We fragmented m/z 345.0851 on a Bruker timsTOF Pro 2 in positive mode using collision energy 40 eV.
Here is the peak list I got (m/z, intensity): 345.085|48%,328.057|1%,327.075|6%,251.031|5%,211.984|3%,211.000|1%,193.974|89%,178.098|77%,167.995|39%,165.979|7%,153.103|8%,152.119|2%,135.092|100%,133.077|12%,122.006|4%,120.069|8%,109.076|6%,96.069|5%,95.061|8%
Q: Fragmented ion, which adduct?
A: [M+H]+
Q: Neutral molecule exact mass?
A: 344.0766
Q: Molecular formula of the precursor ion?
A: C16H17N4OS2+
Q: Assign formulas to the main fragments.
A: 193.974 C8H4NOS2+; 178.098 C9H12N3O+; 135.092 C8H11N2+
Q: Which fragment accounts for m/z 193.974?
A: C8H4NOS2+
Q: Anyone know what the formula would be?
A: C16H16N4OS2
Q: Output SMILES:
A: Cc1cn2c(n1)CCC(NC(=O)c1csc(-c3ccsc3)n1)C2
Q: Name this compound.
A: N-{2-methyl-5H,6H,7H,8H-imidazo[1,2-a]pyridin-6-yl}-2-(thiophen-3-yl)-1,3-thiazole-4-carboxamide
